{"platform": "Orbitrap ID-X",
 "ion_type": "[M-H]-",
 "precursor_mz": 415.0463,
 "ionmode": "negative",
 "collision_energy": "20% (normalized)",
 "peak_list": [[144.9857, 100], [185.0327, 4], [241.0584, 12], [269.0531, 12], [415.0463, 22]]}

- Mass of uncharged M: 416.0551
- Formulas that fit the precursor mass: C12H14ClF4N6O2P (-1.1 ppm), C18H13ClF4N2O3 (-3.6 ppm), C9H23ClFN4O5PS2 (+3.8 ppm); 155 CHNOPSFCl formulas within 5 ppm
- Molecular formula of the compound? C18H13ClF4N2O3
- Interpreted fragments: 185.0327 C8H4F3N2-; 144.9857 C6H3ClFO-
- Ring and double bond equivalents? 11
- Into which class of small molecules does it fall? Trifluoromethylbenzenes
- Output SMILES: CC(O)(COc1ccc(Cl)c(F)c1)C(=O)Nc1ccc(C#N)c(C(F)(F)F)c1
- Assigned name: S-23
